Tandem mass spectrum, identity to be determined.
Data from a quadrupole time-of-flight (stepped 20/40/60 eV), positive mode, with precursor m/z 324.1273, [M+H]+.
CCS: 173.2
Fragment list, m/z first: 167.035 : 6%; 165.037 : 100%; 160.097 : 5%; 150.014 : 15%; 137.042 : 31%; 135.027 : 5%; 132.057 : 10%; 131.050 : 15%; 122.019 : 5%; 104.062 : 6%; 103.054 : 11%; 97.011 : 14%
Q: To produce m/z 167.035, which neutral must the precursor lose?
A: C8H15NS
Q: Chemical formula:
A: C16H21NO4S
Q: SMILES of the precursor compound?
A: C1C(C(=O)N(CC(=O)O)C2CCOCC2)C1c1sccc1C
Q: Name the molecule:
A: 2-{1-[2-(3-methylthiophen-2-yl)cyclopropyl]-N-(oxan-4-yl)formamido}acetic acid
